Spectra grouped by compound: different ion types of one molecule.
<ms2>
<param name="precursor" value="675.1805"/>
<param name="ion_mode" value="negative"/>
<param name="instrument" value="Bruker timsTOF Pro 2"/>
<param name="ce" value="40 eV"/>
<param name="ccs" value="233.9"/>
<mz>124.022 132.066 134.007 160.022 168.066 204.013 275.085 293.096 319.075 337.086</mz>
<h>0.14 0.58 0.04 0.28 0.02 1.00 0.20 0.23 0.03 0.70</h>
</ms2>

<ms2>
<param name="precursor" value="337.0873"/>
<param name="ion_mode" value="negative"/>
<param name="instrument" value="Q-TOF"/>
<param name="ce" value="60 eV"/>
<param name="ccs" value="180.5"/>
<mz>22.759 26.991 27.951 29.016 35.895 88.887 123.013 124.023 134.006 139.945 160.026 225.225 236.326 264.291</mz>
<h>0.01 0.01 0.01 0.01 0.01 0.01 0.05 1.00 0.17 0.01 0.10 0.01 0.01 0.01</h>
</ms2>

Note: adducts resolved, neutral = 338.0939 from 675.1805 as [2M-H]-; 338.0946 from 337.0873 as [M-H]-.
- Empirical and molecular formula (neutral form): C15H18N2O5S
- For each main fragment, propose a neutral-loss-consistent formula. from the [2M-H]- precursor, 337.086 C15H17N2O5S-; 204.013 C10H6NO2S-; 134.007 C7H4NS-; 132.066 C5H10NO3-; 124.022 C6H6NS-
- Report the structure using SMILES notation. COCCN(CC(=O)O)C(=O)CC1Sc2ccccc2NC1=O
